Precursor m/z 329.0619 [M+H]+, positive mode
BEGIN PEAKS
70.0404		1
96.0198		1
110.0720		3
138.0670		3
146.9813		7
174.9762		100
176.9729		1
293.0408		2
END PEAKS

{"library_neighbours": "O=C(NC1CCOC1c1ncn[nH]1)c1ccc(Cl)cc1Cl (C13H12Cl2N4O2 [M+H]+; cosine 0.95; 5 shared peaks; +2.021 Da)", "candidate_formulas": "C13H11ClF2N4O2 (+2.3 ppm), C12H19F2O2PS2 (+4.3 ppm), C17H8N6S (+4.6 ppm), C11H15F2O7P (+6.9 ppm); 100 CHNOPSFCl formulas within 10 ppm", "formula": "C13H11ClF2N4O2", "smiles": "C(=O)(NC1CCOC1c1ncn[nH]1)c1cc(F)c(F)cc1Cl", "instrument": "Bruker timsTOF Pro 2", "collision_energy": "40 eV", "ccs": "166.9"}
